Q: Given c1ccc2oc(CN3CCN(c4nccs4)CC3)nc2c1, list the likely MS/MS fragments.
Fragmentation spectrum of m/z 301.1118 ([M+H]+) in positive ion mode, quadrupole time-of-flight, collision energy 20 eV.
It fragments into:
* 82.065	3.7
* 101.017	2.2
* 127.033	7.4
* 182.075	100.0
* 184.072	5.3
* 301.112	83.7
CCS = 170.9
